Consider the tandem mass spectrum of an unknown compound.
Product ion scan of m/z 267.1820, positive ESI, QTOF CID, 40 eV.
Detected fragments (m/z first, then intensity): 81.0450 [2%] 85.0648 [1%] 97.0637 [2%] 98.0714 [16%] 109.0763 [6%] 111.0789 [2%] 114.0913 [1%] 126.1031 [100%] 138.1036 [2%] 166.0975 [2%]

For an [M+H]+ ion, the uncharged species has mass 267.1820 - 1.0073 = 266.1747 Da.
Candidate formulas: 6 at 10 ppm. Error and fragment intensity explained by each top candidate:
C13H22N4O2 +1.7 ppm, 100%
C10H23FN4O3 -2.6 ppm, 3%
C11H27N2O3P -4.5 ppm, 91%
C8H23ClN8 +4.9 ppm, 3%
Formula C13H22N4O2 matches the most product ion signal (+1.7 ppm, 5 rings plus double bonds).
Subformula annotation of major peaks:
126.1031 C6H12N3+, loss of C7H11NO2
109.0763 C6H9N2+, loss of C7H14N2O2
98.0714 C4H8N3+, loss of C9H15NO2
Pieces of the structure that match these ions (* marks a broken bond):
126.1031 *Nc1n[nH]c(CC)c1C
109.0763 *c1n[nH]c(CC)c1C
98.0714 *Nc1n[nH]c(*)c1C
We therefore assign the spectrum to CCc1[nH]nc(NC(=O)CNC(=O)C(C)(C)C)c1C, a compound of formula C13H22N4O2.
